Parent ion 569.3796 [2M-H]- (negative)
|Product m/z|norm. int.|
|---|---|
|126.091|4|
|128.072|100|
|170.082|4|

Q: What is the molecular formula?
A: C15H27NO4
Q: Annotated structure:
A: CCCC(O)(CCC)CC(=O)N1CCCCC1C(=O)O
Q: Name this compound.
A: (2R)-1-(3-hydroxy-3-propylhexanoyl)piperidine-2-carboxylic acid
Q: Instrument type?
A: Bruker timsTOF Pro 2
Q: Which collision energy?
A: 60 eV
Q: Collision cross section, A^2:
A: 238.6
